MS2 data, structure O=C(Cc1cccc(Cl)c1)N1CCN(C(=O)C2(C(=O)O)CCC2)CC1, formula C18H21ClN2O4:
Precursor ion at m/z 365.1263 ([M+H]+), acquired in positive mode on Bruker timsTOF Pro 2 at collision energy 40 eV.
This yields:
strong (>30%): 87.092 [C4H11N2+] 113.071 [C5H9N2O+] 125.016 [C7H6Cl+] 222.069 [C12H13ClNO+]
medium (5-30%): 71.061 81.034 [C5H5O+] 99.045 [C5H7O2+] 151.123 [C9H15N2+] 167.119 [C9H15N2O+] 196.052 [C10H11ClNO+] 239.095 [C12H16ClN2O+] 319.122 [C17H20ClN2O2+]
Ion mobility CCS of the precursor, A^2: 184.5
